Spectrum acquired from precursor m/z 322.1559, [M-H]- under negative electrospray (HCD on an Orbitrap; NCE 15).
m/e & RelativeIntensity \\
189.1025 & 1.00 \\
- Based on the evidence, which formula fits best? C19H21N3O2
- Output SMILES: N(CC)C(=O)C1Cc2ccccc2N1C(=O)NCc1ccccc1
